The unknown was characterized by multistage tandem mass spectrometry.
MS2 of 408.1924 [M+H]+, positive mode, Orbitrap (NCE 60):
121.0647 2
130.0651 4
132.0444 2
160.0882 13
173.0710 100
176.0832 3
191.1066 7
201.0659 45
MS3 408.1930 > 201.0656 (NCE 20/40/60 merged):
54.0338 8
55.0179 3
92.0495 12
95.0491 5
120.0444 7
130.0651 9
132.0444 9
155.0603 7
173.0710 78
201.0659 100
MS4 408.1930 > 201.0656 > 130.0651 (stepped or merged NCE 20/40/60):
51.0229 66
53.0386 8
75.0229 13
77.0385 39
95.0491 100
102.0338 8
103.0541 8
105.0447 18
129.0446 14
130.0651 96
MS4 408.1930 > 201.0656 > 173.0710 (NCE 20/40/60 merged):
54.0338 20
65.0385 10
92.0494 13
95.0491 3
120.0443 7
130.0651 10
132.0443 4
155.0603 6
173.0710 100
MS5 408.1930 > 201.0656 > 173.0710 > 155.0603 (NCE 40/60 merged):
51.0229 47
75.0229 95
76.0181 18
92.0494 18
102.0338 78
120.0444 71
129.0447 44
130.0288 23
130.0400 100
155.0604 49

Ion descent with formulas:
C23H26N3O4+ -(C12H17NO2)-> C11H9N2O2+ -(C2HNO2)-> C9H8N+
C23H26N3O4+ -(C12H17NO2)-> C11H9N2O2+ -(CO)-> C10H9N2O+ -(H2O)-> C10H7N2+
Formula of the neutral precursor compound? C23H25N3O4. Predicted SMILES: c1c(C2CCCN2C(=O)CCc2nc(=O)c3ccccc3[nH]2)ccc(OC)c1OC.
